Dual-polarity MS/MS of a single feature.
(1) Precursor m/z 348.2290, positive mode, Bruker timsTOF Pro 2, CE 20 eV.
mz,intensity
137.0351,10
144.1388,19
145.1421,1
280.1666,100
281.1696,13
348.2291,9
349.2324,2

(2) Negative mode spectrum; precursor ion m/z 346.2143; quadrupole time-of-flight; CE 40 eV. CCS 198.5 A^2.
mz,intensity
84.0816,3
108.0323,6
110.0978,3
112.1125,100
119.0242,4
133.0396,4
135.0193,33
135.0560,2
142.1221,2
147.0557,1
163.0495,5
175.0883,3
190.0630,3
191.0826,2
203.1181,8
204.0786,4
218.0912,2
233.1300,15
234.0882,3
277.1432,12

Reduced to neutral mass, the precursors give 347.2217 from 348.2290 as [M+H]+, 347.2216 from 346.2143 as [M-H]-.
{"formula": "C19H29N3O3", "fragments": "from the [M+H]+ precursor, 280.1666 C14H22N3O3+, 144.1388 C8H18NO+, 137.0351 C6H5N2O2+", "smiles": "CC(C)C1CN(C(=O)Nc2ccc(OC3CCCC3)nc2)CCCO1", "name": "N-[6-(cyclopentyloxy)pyridin-3-yl]-2-(propan-2-yl)-1,4-oxazepane-4-carboxamide"}
